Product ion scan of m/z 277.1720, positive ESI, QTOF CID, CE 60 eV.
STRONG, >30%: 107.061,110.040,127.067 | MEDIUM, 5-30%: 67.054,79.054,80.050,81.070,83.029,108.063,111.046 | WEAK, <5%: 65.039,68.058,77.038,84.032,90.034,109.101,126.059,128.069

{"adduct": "[M+H]+", "candidate_formulas": "C16H21FN2O (+3.4 ppm), C8H20N8O3 (-4.0 ppm), C6H19F3N8O (+4.8 ppm), C13H25FN2OS (-8.8 ppm), C11H24N4O2S (+9.9 ppm); 13 CHNOPSFCl formulas within 10 ppm", "formula": "C16H21FN2O", "smiles": "CC(=O)Nc1cc(NC2CCC3CCCC32)ccc1F"}
